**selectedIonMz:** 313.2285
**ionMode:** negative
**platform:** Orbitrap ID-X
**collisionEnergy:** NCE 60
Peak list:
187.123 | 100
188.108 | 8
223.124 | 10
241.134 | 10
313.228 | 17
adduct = [M-H]-
candidate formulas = C20H30N2O (-0.1 ppm), C10H28F2N8O (+1.2 ppm), C13H27FN8 (+4.8 ppm); 5 CHNOPSFCl formulas within 5 ppm
formula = C20H30N2O
fragments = 241.134 C15H17N2O-; 223.124 C15H15N2-; 187.123 C12H15N2-
rdbe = 7
class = Organonitrogen compounds / N-arylamides
groups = amide, pyridine
name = N-{1H,2H,3H,5H,6H,7H,8H-CYCLOPENTA[B]QUINOLIN-9-YL}-2-PROPYLPENTANAMIDE
smiles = CCCC(CCC)C(=O)Nc1c2c(nc3c1CCC3)CCCC2
